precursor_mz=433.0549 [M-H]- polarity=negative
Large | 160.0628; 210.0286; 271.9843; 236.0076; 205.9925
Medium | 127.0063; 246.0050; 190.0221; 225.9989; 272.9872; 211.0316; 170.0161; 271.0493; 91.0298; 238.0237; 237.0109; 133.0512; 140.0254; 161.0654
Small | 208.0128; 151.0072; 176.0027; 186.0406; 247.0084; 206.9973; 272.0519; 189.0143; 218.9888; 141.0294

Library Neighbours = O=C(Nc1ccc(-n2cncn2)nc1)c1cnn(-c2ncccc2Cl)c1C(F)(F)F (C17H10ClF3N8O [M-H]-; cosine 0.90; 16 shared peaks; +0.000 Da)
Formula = C17H10ClF3N8O
Fragments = 271.9843 C10H2ClF3N3O-; 236.0076 C10HF3N3O-; 210.0286 C9H3F3N3-; 205.9925 C9H2ClFN3-; 160.0628 C7H6N5-
Smiles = c1ccnc(-n2ncc(C(=O)Nc3ccc(-n4nccn4)nc3)c2C(F)(F)F)c1Cl
Instrument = Bruker timsTOF Pro 2
Collision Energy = 40 eV
Ccs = 198.7
